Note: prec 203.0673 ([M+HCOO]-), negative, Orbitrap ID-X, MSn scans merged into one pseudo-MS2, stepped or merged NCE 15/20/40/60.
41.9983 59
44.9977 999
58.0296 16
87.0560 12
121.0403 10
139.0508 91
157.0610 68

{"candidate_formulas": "C6H10N2O3 (-0.3 ppm)", "formula": "C6H10N2O3", "precursor_ion": "C7H11N2O5-", "fragments": "139.0508 C6H7N2O2-, 41.9983 CNO-", "groups": "amide, lactam, alcohol", "smiles": "C1C(=O)N(CC(N)=O)CC1O", "name": "oxiracetam"}
